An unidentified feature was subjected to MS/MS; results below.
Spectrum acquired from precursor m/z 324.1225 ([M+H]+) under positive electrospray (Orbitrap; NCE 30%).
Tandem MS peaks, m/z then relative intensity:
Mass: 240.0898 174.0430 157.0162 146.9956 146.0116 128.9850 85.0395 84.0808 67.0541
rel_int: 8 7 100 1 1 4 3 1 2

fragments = 240.0898 C11H15ClN3O+; 174.0430 C6H9ClN3O+; 157.0162 C6H6ClN2O+; 128.9850 C4H2ClN2O+
formula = C14H18ClN5O2
groups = amide; pyrazole; aryl chloride
smiles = CCn1ncc(Cl)c1C(=O)NC1CCCC1Oc1cn[nH]c1
